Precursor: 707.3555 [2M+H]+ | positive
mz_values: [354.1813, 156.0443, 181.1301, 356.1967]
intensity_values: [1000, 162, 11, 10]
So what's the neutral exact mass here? 353.1739
Chemical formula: C20H23N3O3
How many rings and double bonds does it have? 11
Give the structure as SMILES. NC(=O)C1CCOC1C1CCN(C(=O)c2cncc3ccccc23)CC1
MS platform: Bruker timsTOF Pro 2
Which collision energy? stepped 20/40/60 eV
Collision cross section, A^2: 263.1
